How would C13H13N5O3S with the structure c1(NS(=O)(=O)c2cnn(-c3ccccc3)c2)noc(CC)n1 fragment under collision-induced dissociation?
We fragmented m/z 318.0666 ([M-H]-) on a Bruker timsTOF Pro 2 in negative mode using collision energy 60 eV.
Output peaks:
92.051 100%; 116.051 59%; 117.046 2%; 141.046 12% <C9H5N2->; 143.062 59% <C9H7N2->
